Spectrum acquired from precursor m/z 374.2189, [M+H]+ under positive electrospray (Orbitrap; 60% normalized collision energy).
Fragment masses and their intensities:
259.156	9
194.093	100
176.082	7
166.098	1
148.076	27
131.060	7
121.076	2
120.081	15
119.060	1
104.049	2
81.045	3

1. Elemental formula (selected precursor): C19H28N5O3+
2. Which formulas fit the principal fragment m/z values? 259.156 C14H19N4O+, 176.082 C9H10N3O+, 148.076 C9H10NO+, 131.060 C8H7N2+, 120.081 C8H10N+
3. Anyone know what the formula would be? C19H27N5O3
4. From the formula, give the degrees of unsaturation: 9
5. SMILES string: O=C(C1CCCCN1C(=O)c1ccc(N2CCCC2)nn1)N1CCOCC1
